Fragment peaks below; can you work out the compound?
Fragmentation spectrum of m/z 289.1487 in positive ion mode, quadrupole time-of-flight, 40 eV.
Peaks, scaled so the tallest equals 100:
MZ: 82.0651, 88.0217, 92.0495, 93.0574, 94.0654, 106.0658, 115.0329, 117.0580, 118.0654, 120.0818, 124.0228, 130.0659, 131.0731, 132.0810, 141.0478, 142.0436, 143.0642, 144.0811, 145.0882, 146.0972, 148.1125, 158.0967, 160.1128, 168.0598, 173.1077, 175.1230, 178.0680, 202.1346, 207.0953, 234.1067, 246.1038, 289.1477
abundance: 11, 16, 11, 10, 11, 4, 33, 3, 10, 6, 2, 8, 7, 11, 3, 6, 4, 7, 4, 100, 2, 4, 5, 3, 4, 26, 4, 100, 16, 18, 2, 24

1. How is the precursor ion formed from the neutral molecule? [M+H]+
2. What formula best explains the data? C15H20N4S
3. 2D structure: CCc1nsc(N2CCC(Cc3cccnc3)CC2)n1
